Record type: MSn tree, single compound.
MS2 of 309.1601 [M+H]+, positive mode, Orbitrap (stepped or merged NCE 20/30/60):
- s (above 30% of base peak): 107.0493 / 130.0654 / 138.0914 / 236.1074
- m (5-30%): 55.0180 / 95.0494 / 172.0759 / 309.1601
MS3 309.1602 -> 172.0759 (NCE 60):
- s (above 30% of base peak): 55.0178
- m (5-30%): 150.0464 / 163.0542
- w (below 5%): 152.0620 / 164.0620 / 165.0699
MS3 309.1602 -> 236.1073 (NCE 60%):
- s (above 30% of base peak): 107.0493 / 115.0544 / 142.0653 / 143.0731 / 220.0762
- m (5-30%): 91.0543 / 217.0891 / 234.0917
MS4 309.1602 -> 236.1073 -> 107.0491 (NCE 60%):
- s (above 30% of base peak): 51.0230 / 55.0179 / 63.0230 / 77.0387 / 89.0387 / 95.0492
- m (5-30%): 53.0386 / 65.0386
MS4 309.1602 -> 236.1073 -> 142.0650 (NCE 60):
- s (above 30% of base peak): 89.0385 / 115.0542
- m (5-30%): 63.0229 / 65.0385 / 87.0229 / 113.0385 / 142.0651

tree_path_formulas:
C19H21N2O2+ -(C8H11NO)-> C11H10NO+
formula	C19H20N2O2
smiles	CN(Cc1cccc(O)c1)C(=O)CCc1c[nH]c2ccccc12
